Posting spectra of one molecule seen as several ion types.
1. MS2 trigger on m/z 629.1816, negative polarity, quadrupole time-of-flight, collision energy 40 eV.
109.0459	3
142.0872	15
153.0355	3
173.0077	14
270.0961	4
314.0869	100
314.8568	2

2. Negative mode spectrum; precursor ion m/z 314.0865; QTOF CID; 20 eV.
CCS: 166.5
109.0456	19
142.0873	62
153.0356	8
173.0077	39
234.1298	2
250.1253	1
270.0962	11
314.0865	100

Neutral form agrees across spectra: 315.0944 from 629.1816 as [2M-H]-; 315.0938 from 314.0865 as [M-H]-.
Write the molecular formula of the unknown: C14H18FNO4S. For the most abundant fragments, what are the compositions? from the [2M-H]- precursor, 314.0869 C14H17FNO4S-; 173.0077 C7H6FO2S-; 142.0872 C7H12NO2-; 109.0459 C7H6F-. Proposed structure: CC1CCCN(S(=O)(=O)Cc2cccc(F)c2)C1C(=O)O. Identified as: 1-[(3-fluorophenyl)methanesulfonyl]-3-methylpiperidine-2-carboxylic acid.
